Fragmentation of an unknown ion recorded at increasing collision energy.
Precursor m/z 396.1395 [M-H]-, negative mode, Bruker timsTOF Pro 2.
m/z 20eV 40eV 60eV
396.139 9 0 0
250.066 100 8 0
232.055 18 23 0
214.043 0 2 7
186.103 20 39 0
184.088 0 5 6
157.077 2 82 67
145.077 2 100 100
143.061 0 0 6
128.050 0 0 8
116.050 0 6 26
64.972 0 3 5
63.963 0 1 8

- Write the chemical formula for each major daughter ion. 232.055 C11H10N3OS-, 186.103 C11H12N3-, 157.077 C10H9N2-, 145.077 C9H9N2-
- What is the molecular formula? C21H23N3O3S
- SMILES: Cc1nn(-c2ccccc2)cc1CNS(=O)(=O)CCc1ccc2c(c1)CCO2
- What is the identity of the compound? 2-(2,3-dihydro-1-benzofuran-5-yl)-N-[(3-methyl-1-phenyl-1H-pyrazol-4-yl)methyl]ethane-1-sulfonamide
